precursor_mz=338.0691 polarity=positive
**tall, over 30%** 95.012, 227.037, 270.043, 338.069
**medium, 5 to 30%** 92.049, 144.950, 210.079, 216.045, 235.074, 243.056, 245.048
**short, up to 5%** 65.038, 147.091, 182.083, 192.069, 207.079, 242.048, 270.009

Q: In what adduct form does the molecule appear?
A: [M+H]+
Q: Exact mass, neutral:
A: 337.0618
Q: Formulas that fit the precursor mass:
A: C18H12ClN3O2 (+0.1 ppm), C9H14ClFN7O2P (-0.3 ppm), C11H11F4N5OS (-0.7 ppm), C14H10F3N5S (+2.7 ppm); 45 CHNOPSFCl formulas within 5 ppm
Q: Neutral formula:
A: C18H12ClN3O2
Q: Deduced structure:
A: O=C(Nc1ccc(Cl)c(-c2nc3ccccc3[nH]2)c1)c1ccco1
Q: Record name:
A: N-[3-(1H-benzimidazol-2-yl)-4-chlorophenyl]-2-furamide
Q: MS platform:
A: Orbitrap ID-X
Q: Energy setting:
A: NCE 60%
